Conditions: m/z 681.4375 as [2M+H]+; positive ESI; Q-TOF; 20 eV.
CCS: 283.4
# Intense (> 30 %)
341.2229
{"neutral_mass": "340.2151", "formula": "C21H28N2O2", "precursor_ion": "C42H57N4O4+", "fragments": "341.2229 C21H29N2O2+"}
